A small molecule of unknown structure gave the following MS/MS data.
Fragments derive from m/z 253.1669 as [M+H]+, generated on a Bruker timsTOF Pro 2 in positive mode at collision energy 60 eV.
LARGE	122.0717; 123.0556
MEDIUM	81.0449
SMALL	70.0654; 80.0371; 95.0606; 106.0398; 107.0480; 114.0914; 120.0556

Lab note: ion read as [M+H]+, so M = 253.1669 - 1.0073 = 252.1596 Da.
Within 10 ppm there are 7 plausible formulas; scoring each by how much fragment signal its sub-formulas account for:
C9H21FN4O3 -0.6 ppm, 2%
C10H25N2O3P -2.6 ppm, 59%
C11H25ClN2O2 -3.3 ppm, 56%
C12H20N4O2 +4.0 ppm, 100%
C7H21ClN8 +7.3 ppm, 32%
C12H20N4O2 accounts for the largest share of fragment intensity and is selected (+4.0 ppm, RDBE 5).
Peak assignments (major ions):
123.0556 C6H7N2O+, loss of C6H14N2O
122.0717 C6H8N3+, loss of C6H13NO2
81.0449 C4H5N2+, loss of C8H16N2O2
Which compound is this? 1,5-dimethyl-N-[2-(morpholin-4-yl)ethyl]-1H-pyrazole-3-carboxamide, C12H20N4O2, SMILES Cc1cc(C(=O)NCCN2CCOCC2)nn1C.
